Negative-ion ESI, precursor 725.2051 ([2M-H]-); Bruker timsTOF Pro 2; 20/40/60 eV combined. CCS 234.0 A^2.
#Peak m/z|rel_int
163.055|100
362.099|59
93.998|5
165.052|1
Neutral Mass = 363.1064
Formula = C14H19F2N3O4S
Precursor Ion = C28H37F4N6O8S2-
Fragments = 93.998 CH4NO2S-
Rdbe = 6
Smiles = S(=O)(=O)(NC)C1CCN(C(=O)NCc2ccc(OC(F)F)cc2)C1
Name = N-{[4-(difluoromethoxy)phenyl]methyl}-3-(methylsulfamoyl)pyrrolidine-1-carboxamide
